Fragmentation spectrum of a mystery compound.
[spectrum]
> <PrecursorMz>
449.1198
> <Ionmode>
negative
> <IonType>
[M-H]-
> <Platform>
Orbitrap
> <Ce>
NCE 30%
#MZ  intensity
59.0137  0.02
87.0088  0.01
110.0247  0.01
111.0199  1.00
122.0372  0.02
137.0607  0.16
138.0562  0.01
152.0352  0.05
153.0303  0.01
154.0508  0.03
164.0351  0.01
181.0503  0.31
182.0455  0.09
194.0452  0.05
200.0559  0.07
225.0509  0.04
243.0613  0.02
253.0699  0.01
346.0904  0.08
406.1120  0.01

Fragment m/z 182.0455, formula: C8H8NO4-
The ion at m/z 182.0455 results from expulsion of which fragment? C12H13NO6
Q: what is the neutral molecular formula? C20H22N2O10
Identify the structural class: Nucleosides, nucleotides, and analogues / Pyrimidine nucleosides
What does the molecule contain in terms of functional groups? ester; phenol; alcohol; methoxy; benzene ring; pyrimidine
What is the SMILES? OCC1OC(n2ccc(=O)[nH]c2=O)C(OC(C)=O)C1OC(=O)c1c(C)cc(O)cc1OC
Compound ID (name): kipukasin B
